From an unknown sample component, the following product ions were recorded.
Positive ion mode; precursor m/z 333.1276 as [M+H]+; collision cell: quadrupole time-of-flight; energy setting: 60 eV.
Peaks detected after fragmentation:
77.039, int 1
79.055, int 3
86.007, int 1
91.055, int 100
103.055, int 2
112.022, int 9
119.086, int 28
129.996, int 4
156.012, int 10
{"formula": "C17H20N2O3S", "smiles": "CC(NC(=O)CC(C)(C)c1ccccc1)c1ncc(C(=O)O)s1"}
